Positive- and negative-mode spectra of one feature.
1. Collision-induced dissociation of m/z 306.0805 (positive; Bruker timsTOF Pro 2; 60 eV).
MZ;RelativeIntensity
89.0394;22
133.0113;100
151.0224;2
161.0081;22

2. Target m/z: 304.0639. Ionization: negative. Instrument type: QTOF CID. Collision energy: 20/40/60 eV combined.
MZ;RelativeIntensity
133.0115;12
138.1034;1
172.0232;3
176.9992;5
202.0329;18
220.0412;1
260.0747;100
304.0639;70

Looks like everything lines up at 305.0732 from 306.0805 as [M+H]+; 305.0712 from 304.0639 as [M-H]- neutral.
Which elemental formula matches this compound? C15H15NO4S. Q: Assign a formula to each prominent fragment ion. from the [M-H]- precursor, 260.0747 C14H14NO2S-, 202.0329 C11H8NOS-, 172.0232 C10H6NS-, 133.0115 C8H5S-. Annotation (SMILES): C1OCCN(C(=O)c2ccc3sccc3c2)C1CC(=O)O.
